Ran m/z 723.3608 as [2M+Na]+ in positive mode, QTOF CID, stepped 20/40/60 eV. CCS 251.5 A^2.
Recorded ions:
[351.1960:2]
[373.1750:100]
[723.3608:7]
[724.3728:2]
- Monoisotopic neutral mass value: 350.1855
- Best-fit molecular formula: C19H22N6O
- Note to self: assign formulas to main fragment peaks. 373.1750 C19H22N6NaO+
